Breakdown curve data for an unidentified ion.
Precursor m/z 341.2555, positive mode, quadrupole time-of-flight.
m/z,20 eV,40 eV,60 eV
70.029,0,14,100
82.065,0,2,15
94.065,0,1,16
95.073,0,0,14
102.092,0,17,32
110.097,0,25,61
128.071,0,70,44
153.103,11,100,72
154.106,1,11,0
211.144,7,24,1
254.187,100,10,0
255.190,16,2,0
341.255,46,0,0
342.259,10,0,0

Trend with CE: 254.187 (C13H24N3O2+) dominant early, 70.029 (C3H4NO+) dominant late.
Ion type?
[M+H]+
For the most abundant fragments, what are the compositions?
254.187 C13H24N3O2+, 211.144 C11H19N2O2+, 153.103 C8H13N2O+, 128.071 C6H10NO2+, 110.097 C7H12N+, 102.092 C5H12NO+, 95.073 C6H9N+, 94.065 C6H8N+
Formula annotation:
C17H32N4O3
Annotated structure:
CC1CN(C(=O)NCC2(N3CCOCC3)CCN(C)CC2)CCO1
